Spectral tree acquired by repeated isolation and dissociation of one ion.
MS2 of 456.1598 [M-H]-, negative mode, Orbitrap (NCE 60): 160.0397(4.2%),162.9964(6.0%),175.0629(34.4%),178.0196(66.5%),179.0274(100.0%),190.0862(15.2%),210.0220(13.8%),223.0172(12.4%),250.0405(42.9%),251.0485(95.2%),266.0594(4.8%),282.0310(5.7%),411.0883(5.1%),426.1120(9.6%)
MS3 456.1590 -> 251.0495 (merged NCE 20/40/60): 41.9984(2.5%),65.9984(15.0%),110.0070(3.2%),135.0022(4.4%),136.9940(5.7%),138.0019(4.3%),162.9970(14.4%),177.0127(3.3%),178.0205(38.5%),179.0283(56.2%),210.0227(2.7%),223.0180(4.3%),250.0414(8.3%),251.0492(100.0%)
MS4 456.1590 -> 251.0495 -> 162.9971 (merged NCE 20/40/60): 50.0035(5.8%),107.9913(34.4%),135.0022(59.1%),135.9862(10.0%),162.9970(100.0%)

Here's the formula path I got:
C23H26N3O5S- -(C12H15NO2)-> C11H11N2O3S- -(C4H8O2)-> C7H3N2OS-
1. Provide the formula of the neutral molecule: C23H27N3O5S
2. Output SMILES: CCOC(=O)c1sc2nc(CN3CCc4cc(OC)c(OC)cc4C3C)[nH]c(=O)c2c1C
